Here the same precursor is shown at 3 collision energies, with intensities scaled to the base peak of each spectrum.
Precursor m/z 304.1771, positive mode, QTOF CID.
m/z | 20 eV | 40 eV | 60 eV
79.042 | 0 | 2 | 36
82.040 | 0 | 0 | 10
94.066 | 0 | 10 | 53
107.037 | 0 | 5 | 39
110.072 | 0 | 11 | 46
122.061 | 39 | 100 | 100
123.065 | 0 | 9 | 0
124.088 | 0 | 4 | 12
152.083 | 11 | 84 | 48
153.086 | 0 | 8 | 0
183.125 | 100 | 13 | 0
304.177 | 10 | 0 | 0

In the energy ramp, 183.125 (C8H15N4O+) starts as the base peak and 122.061 (C7H8NO+) ends as it.
Q: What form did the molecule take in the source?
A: [M+H]+
Q: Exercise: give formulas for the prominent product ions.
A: 183.125 C8H15N4O+, 152.083 C7H10N3O+, 124.088 C6H10N3+, 122.061 C7H8NO+, 110.072 C5H8N3+, 94.066 C6H8N+, 82.040 C3H4N3+, 79.042 C5H5N+
Q: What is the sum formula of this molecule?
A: C15H21N5O2
Q: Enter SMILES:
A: CCc1[nH]ccc1C(=O)N(C)CC1OCCC1c1ncn[nH]1
